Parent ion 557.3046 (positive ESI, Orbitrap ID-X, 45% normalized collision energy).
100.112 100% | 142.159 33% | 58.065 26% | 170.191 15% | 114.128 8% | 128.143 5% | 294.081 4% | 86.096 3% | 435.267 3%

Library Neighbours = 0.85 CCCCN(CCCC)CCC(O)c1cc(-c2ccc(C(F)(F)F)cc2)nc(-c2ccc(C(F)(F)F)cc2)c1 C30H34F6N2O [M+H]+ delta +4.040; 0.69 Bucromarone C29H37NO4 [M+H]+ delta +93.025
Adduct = [M+H]+
Formula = C31H44N2O5S
Rdbe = 11
Class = Organooxygen compounds / Carbonyl compounds
Name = Dronedarone
Smiles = CCCCc1oc2ccc(NS(C)(=O)=O)cc2c1C(=O)c1ccc(OCCCN(CCCC)CCCC)cc1
